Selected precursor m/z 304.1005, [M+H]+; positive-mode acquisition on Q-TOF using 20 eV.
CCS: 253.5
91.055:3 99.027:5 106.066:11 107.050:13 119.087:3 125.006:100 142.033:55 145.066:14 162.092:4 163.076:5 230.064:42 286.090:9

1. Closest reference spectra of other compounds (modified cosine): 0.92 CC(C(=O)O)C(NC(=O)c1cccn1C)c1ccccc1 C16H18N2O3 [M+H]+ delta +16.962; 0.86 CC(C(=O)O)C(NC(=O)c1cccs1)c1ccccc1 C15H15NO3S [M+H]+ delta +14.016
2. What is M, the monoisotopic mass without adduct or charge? 303.0929
3. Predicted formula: C16H17NO3S
4. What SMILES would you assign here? Cc1cscc1C(=O)NC(c1ccccc1)C(C)C(=O)O
